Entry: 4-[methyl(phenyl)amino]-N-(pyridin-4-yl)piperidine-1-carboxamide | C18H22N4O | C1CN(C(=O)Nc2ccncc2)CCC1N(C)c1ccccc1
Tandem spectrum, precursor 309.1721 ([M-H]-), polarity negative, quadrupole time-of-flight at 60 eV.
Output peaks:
(119.024,8.3)
(106.067,100.0)
(93.046,14.1)
(77.039,6.6)
CCS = 184.8
